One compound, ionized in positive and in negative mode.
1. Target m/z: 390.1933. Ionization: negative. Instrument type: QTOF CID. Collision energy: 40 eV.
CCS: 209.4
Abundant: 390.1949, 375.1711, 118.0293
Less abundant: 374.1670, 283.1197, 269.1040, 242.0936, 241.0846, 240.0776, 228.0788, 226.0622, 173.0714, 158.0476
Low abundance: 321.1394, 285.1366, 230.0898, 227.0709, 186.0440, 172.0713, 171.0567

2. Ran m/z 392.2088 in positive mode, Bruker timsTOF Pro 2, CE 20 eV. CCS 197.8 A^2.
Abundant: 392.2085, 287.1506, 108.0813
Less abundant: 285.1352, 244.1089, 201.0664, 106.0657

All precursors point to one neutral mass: 391.2006 from 390.1933 as [M-H]-, 391.2015 from 392.2088 as [M+H]+.
FORMULA: C22H25N5O2
FRAGMENTS: from the [M-H]- precursor, 375.1711 C21H21N5O2-; 269.1040 C14H13N4O2-; 242.0936 C13H12N3O2-; 241.0846 C13H11N3O2-; 240.0776 C13H10N3O2-
SMILES: COc1ccccc1-c1cc(C(=O)N2CCN(C(C)c3cccnc3)CC2)[nH]n1
